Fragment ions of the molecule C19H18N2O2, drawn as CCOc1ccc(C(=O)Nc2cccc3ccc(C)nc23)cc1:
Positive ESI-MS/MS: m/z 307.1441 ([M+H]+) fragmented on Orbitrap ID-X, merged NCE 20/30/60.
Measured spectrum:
strong (>30%): 149.059 121.028
medium (5-30%): 307.144 289.134
weak (<5%): 111.044 65.038 261.102
